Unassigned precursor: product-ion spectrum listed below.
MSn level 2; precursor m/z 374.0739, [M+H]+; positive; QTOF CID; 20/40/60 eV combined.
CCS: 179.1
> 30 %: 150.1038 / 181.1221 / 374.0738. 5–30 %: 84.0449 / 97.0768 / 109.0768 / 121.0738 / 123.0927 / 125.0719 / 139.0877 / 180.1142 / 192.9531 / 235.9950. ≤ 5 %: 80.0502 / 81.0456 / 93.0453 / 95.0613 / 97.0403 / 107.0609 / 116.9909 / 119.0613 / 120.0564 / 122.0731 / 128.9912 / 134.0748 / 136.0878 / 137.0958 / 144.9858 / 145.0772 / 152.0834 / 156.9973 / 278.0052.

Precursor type [M+H]+; M(neutral) = 374.0739 - 1.0073 = 373.0666 Da.
Mass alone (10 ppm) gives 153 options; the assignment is C15H17ClFN3O3S, error +0.8 ppm, RDBE 8.
Taking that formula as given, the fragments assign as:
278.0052 C10H10ClFNO3S+, loss of C5H8N2
235.9950 C8H8ClFNO2S+, loss of C7H10N2O
192.9531 C6H3ClFO2S+, loss of C9H15N3O
107.0609 C6H7N2+, loss of C9H11ClFNO3S
97.0768 C5H9N2+, loss of C10H9ClFNO3S
84.0449 C4H6NO+, loss of C11H12ClFN2O2S
Structural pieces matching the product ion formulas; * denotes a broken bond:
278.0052 *C1CN(S(=O)(=O)c2c(F)cccc2Cl)CCO1
192.9531 *S(=O)(=O)c1c(F)cccc1Cl
107.0609 *C(*)c1cnn(CC)c1
97.0768 *c1cnn(CC)c1
Spectrum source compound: CCn1cc(C2CN(S(=O)(=O)c3c(F)cccc3Cl)CCO2)cn1, C15H17ClFN3O3S.
